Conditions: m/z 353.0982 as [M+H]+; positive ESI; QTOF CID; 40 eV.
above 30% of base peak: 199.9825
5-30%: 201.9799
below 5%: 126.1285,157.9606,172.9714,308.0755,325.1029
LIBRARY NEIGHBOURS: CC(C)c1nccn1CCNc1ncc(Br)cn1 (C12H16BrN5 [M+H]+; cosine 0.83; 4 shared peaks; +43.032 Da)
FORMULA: C15H21BrN4O
SMILES: O=C1NCCN(c2ncc(Br)cn2)C1CC1CCCCC1
